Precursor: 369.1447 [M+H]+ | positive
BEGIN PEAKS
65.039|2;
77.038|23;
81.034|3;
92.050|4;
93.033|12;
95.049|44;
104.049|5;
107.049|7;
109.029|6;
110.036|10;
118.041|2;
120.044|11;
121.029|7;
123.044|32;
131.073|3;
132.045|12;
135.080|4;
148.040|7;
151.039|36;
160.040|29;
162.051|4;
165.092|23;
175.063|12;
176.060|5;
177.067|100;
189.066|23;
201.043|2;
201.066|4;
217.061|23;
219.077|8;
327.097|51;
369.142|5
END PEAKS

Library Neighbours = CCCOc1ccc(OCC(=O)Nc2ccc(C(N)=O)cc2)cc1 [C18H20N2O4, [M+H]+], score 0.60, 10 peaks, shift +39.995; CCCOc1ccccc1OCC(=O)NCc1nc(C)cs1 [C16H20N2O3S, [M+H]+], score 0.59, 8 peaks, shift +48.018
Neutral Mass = 368.1372
Candidate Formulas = C20H20N2O5 (+0.5 ppm), C10H22Cl2N10O (+5.2 ppm), C16H24N4O2S2 (+9.1 ppm); 105 CHNOPSFCl formulas within 10 ppm
Formula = C20H20N2O5
Fragments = 327.097 C17H15N2O5+, 177.067 C9H9N2O2+, 165.092 C10H13O2+, 160.040 C9H6NO2+, 151.039 C8H7O3+, 123.044 C7H7O2+, 95.049 C6H7O+, 77.038 C6H5+
Rdbe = 12
Name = N-(2-methyl-1,3-dioxo-2,3-dihydro-1H-isoindol-5-yl)-2-(2-propoxyphenoxy)acetamide
Smiles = O(CC(=O)Nc1ccc2c(c1)C(=O)N(C)C2=O)c1ccccc1OCCC
Instrument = Bruker timsTOF Pro 2
Collision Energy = 20/40/60 eV combined
Ccs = 193.9
